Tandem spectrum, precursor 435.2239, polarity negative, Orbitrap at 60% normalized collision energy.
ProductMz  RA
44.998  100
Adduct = [M+HCOO]-
Formula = C19H34O8
Precursor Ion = C20H35O10-
Fragments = 44.998 CHO2-
Rdbe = 3
Class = Fatty acyl glycosides
Smiles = CC(C=CC1(O)C(C)CC(O)CC1(C)C)OC1OC(CO)C(O)C(O)C1O
Name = (3S,5R,6S,7E,9x)-7-Megastigmene-3,6,9-triol 9-glucoside
Reported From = Sedum sarmentosum, Alangium premnifolium, Breynia vitis-idaea and 3 more
